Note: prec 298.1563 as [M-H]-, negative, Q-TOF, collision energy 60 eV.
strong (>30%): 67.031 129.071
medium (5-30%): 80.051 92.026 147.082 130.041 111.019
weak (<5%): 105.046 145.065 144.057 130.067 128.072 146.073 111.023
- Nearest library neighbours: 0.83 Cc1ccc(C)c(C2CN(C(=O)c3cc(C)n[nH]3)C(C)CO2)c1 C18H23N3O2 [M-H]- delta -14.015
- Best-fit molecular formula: C17H21N3O2
- Which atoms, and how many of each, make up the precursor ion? C17H20N3O2-
- Interpreted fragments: 147.082 C10H11O-; 145.065 C10H9O-; 144.057 C8H6N3-; 130.041 C7H4N3-; 129.071 C10H9-; 92.026 C4H2N3-; 80.051 C5H6N-; 67.031 C3H3N2-
- Groups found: amide, benzene ring, morpholine, pyrazole
- Structure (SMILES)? Cc1ccc(C)c(C2CN(C(=O)c3cc[nH]n3)C(C)CO2)c1
